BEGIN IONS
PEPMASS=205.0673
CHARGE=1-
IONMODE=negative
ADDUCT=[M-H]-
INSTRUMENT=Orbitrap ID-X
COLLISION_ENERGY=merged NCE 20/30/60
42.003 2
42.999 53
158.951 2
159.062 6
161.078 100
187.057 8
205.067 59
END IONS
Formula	C10H11BO4
Smiles	O=C(O)CCc1cccc2c1B(O)OC2
